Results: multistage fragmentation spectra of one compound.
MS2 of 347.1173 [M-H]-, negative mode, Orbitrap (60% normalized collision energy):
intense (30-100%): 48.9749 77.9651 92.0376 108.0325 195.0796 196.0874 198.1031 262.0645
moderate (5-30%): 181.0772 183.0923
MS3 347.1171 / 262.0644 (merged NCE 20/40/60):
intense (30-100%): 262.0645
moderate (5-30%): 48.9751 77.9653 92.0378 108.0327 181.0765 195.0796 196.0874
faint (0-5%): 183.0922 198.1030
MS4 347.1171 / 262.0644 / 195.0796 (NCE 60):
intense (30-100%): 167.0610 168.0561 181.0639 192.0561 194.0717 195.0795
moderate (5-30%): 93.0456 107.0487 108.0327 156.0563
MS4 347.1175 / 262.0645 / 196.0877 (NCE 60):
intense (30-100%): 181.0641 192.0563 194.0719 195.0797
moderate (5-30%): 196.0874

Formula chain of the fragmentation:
C16H19N4O3S-, minus C4H7NO gives C12H12N3O2S-
Best-fit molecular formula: C16H20N4O3S. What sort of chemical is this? Pyridines and derivatives / Pyridinesulfonamides. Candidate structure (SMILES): Cc1cccc(Nc2ccncc2S(=O)(=O)NC(=O)NC(C)C)c1. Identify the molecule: Torasemide.
